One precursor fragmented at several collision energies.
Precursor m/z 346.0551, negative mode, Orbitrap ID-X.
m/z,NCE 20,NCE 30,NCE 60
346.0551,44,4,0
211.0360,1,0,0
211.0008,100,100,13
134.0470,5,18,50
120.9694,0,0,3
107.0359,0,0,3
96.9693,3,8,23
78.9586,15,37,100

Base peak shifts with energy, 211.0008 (C5H8O7P-) first, then 78.9586 (O3P-) at the top of the ramp.
- How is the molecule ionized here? [M-H]-
- What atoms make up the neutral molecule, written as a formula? C10H14N5O7P
- Natural-product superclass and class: Carbohydrates > Nucleosides
- Predicted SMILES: Nc1ncnc2c1ncn2C1OC(CO)C(OP(=O)(O)O)C1O
- Known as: 3'-Adenylic acid
- Known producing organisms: Homo sapiens, Escherichia coli
